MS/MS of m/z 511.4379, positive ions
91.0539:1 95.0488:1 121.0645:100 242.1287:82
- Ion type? [M]+
- Based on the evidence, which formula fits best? C32H55N4O+
- Which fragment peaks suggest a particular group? 121.0645 = methoxybenzyl
- Which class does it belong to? Phenol ethers / Anisoles
- Annotated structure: CCCCCCCCCCCCCCCC[N+](C)(C)CCN(Cc1ccc(OC)cc1)c1ncccn1
- What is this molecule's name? thonzonium
- Instrument: Orbitrap ID-X
- Collision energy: merged NCE 20/30/60
